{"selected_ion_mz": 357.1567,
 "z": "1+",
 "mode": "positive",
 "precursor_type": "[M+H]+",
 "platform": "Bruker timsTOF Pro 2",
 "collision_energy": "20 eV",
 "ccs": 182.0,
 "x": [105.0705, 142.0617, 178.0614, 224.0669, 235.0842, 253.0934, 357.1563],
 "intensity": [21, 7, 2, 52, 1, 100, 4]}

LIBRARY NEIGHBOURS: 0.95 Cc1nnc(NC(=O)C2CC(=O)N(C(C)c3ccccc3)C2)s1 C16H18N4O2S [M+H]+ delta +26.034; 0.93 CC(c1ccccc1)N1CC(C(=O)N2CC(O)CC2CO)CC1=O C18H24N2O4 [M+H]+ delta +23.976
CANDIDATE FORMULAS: C18H20N4O4 (+2.7 ppm), C17H31Cl2FS (-3.7 ppm), C13H21ClN8O2 (+5.1 ppm); 68 CHNOPSFCl formulas within 10 ppm
FORMULA: C18H20N4O4
PRECURSOR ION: C18H21N4O4+
GROUPS: carboxylic acid, amide, lactam, benzene ring, pyrazole
NAME: 2-{3-[5-oxo-1-(1-phenylethyl)pyrrolidine-3-amido]-1H-pyrazol-1-yl}acetic acid
SMILES: CC(c1ccccc1)N1CC(C(=O)Nc2ccn(CC(=O)O)n2)CC1=O
